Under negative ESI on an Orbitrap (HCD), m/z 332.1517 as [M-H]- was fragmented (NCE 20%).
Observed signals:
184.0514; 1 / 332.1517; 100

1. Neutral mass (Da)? 333.1590
2. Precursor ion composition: C19H18N5O-
3. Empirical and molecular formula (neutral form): C19H19N5O
4. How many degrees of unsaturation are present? 13
5. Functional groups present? amide, benzene ring, pyridine, pyrrolidine, pyrazole
6. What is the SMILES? c1cn[nH]c1-c1cccc(NC(=O)c2ccc(N3CCCC3)nc2)c1
